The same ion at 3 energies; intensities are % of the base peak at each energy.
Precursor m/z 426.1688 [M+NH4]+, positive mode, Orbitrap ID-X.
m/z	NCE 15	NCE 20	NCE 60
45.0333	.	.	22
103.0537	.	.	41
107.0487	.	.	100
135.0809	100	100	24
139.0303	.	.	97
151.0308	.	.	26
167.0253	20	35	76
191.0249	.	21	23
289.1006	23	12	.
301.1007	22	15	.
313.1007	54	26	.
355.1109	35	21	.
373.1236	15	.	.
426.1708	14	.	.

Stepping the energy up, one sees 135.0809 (C9H11O+) lose its lead to 107.0487 (C7H7O+).
fragments: 373.1236 C21H22ClO4+, 355.1109 C21H20ClO3+, 313.1007 C19H18ClO2+, 301.1007 C18H18ClO2+, 289.1006 C17H18ClO2+, 191.0249 C11H8ClO+, 167.0253 C9H8ClO+, 151.0308 C9H8Cl+
formula: C21H25ClO6
smiles: c1cc(Cl)c(Cc2ccc(OCC)cc2)cc1C1OC(CO)C(O)C(O)C1O
name: Dapagliflozin
